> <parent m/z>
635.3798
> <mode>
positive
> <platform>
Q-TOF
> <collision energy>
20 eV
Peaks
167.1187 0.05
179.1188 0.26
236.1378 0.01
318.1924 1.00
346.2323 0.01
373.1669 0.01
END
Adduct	[2M+H]+
Formula	C16H23N5O2
Smiles	Cc1[nH]nc(C(=O)NCC2CCCOC2c2cnn(C)c2)c1C
